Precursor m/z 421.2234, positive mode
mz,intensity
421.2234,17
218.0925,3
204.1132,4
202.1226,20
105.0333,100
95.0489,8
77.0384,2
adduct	[M+H]+
neutral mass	420.2161
candidate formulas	C24H28N4O3 (0.0 ppm), C16H29F5N4O3 (+0.3 ppm), C13H33FN6O6S (-1.2 ppm), C20H36O7S (-4.9 ppm); 52 CHNOPSFCl formulas within 5 ppm
formula	C24H28N4O3
precursor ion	C24H29N4O3+
smiles	C1CCN(C(=O)c2ccccc2)CC1(C)C(=O)Nc1nc2ccccc2n1CCOC
instrument	Orbitrap ID-X
collision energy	merged NCE 20/45/60
